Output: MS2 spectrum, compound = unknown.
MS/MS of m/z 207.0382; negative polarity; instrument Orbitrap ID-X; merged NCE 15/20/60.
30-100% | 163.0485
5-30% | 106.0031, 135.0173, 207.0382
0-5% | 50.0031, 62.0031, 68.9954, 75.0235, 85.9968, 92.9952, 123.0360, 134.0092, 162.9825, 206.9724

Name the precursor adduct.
[M-H]-
Exact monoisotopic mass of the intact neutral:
208.0460
Give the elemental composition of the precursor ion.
C7H6F3N2O2-
Top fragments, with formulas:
163.0485 C6H6F3N2-; 135.0173 C4H2F3N2-; 123.0360 C6H4FN2-; 68.9954 CF3-
State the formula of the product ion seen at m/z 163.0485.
C6H6F3N2-
List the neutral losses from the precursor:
CO2 (carbon dioxide) to 163.0485
Proposed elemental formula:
C7H7F3N2O2
Note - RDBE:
4
What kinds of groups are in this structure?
carboxylic acid; pyrazole; trifluoromethyl
SMILES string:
CCn1ncc(C(=O)O)c1C(F)(F)F
